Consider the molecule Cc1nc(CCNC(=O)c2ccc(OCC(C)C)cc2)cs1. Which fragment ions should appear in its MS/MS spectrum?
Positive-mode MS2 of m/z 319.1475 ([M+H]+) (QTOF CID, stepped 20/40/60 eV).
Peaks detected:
# above 30% of base peak
177.0916 [C11H13O2+] / 121.0289 [C7H5O2+]
# 5-30%
319.1480 [C17H23N2O2S+] / 93.0338 [C6H5O+]
# below 5%
126.0375 [C6H8NS+] / 65.0387 [C5H5+]
CCS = 184.8
